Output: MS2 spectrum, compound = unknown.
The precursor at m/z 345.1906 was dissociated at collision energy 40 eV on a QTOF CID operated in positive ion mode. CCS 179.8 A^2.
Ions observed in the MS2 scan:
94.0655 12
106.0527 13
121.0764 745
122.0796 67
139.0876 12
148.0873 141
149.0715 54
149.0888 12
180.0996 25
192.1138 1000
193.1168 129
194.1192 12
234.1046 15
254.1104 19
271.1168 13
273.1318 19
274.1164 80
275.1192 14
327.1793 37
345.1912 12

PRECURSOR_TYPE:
[M+H]+
Composition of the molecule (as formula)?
C16H23F3N4O
Predicted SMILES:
CN(C)c1ccnc(C(=O)N2CCN(CC(F)(F)F)CC2(C)C)c1
